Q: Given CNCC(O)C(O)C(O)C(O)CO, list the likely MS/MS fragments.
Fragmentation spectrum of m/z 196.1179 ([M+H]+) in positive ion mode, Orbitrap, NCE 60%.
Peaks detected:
[
peak 42.034 7 <C2H4N+>
peak 43.018 19 <C2H3O+>
peak 44.049 100 <C2H6N+>
peak 45.033 21 <C2H5O+>
peak 53.038 3
peak 55.018 3 <C3H3O+>
peak 55.054 7
peak 56.049 6 <C3H6N+>
peak 57.033 12 <C3H5O+>
peak 58.065 31 <C3H8N+>
peak 61.028 28 <C2H5O2+>
peak 69.033 16 <C4H5O+>
peak 70.065 12 <C4H8N+>
peak 73.028 6 <C3H5O2+>
peak 74.060 12 <C3H8NO+>
peak 82.065 5 <C5H8N+>
peak 83.049 5
peak 85.028 5 <C4H5O2+>
peak 86.003 15
]
